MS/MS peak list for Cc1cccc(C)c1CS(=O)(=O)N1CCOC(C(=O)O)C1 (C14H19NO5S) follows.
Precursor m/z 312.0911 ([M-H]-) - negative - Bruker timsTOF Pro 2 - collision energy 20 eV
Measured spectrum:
130.0511 = 100
150.0230 = 12
224.0749 = 14
268.1005 = 54
312.0907 = 68
Ion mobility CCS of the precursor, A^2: 179.4
